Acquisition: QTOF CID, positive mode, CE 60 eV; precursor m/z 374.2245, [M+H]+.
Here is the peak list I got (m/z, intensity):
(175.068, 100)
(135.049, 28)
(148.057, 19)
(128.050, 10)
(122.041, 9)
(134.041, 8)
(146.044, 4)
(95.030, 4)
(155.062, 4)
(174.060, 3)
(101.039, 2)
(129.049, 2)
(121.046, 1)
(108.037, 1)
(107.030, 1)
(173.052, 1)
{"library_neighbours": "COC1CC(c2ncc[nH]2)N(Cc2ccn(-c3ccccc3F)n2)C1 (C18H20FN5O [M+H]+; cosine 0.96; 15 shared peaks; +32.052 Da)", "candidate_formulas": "C14H28FN9S (0.0 ppm), C21H28FN3O2 (+1.8 ppm), C11H26F3N9O2 (+2.9 ppm), C14H33FN3O5P (+8.1 ppm); 45 CHNOPSFCl formulas within 10 ppm", "formula": "C21H28FN3O2", "groups": "tertiary amine, benzene ring, piperidine, pyrazole, aryl fluoride", "smiles": "Fc1ccccc1-n1ccc(CN2CCC(OCC3CCCCO3)CC2)n1", "name": "1-{[1-(2-fluorophenyl)-1H-pyrazol-3-yl]methyl}-4-[(oxan-2-yl)methoxy]piperidine"}
